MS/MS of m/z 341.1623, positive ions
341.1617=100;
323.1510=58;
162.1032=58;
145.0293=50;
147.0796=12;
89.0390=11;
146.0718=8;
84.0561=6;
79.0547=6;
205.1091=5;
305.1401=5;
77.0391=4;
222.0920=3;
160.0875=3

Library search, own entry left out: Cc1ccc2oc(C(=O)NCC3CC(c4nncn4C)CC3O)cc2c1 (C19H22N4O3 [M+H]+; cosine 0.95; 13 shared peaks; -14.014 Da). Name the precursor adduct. [M+H]+. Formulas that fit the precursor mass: C10H25ClN8OS (-3.0 ppm), C18H20N4O3 (+4.4 ppm), C15H24N4O3S (-5.6 ppm), C18H28O2S2 (+5.7 ppm), C23H20N2O (-7.5 ppm); 47 CHNOPSFCl formulas within 10 ppm. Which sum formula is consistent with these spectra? C18H20N4O3. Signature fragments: 77.0391 = phenyl. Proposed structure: Cn1cnnc1C1CC(O)C(CNC(=O)c2cc3ccccc3o2)C1. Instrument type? Bruker timsTOF Pro 2. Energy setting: stepped 20/40/60 eV. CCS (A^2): 183.7.
